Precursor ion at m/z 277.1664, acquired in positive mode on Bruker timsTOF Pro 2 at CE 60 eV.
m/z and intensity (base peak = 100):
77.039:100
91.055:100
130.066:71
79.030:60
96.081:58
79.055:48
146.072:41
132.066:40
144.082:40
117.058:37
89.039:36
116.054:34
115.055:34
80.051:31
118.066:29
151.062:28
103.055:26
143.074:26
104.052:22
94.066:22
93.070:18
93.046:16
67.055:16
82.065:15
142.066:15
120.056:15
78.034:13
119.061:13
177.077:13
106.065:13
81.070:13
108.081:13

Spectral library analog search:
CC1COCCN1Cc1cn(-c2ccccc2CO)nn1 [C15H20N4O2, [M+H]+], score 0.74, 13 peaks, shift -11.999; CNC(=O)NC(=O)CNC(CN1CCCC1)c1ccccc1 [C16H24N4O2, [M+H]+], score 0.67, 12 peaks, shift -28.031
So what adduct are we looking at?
[M+H]+
Which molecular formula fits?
C14H20N4O2
Assign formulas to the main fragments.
91.055 C7H7+, 79.030 C4H3N2+, 77.039 C6H5+
Functional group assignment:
amide; piperidine
Elucidated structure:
NC(=O)c1ccc(N2CCCC3(CCCCO3)C2)nn1
